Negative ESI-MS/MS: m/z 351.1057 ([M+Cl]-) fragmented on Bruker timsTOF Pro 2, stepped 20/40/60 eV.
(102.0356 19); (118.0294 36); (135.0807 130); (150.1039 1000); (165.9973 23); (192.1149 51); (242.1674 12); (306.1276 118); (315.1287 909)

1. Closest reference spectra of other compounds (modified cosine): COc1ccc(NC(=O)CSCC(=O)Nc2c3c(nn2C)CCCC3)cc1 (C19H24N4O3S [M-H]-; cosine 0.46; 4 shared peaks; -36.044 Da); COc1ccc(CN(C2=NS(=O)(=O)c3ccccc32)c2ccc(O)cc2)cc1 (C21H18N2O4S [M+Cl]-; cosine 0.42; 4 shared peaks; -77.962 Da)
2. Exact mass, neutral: 316.1358
3. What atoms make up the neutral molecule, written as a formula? C16H20N4OS
4. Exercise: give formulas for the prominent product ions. 315.1287 C16H19N4OS-; 192.1149 C10H14N3O-; 150.1039 C8H12N3-
5. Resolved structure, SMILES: Cn1nc2c(c1NC(=O)CSCc1ccccn1)CCCC2
